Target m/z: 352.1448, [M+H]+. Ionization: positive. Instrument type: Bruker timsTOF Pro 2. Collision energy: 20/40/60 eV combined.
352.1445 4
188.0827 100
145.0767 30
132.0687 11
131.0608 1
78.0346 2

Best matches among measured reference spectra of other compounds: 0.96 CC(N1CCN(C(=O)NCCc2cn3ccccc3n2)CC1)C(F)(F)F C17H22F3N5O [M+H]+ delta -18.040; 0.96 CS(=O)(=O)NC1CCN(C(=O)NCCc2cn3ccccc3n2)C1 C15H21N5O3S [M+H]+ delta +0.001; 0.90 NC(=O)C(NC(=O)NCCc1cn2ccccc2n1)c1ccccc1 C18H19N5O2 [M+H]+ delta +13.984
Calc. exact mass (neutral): 351.1365
Possible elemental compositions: C15H21N5O3S (+2.9 ppm), C12H19F2N5O5 (+6.0 ppm), C14H26Cl2F3NO (+9.0 ppm); 65 CHNOPSFCl formulas within 10 ppm
Molecular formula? C15H21N5O3S
Fragment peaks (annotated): 188.0827 C10H10N3O+; 145.0767 C9H9N2+; 132.0687 C8H8N2+
SMILES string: CS(=O)(=O)N1CCN(C(=O)NCCc2cn3ccccc3n2)CC1
